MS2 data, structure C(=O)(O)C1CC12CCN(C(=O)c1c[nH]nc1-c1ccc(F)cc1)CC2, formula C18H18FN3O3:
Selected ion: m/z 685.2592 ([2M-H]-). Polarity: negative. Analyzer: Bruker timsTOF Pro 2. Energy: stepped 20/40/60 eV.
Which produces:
ProductMz int Ion
342.1261 100 C18H17FN3O3-
180.0664 4 C9H10NO3-
161.0519 4 C9H6FN2-
154.0875 11 C8H12NO2-
Collision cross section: 260.4
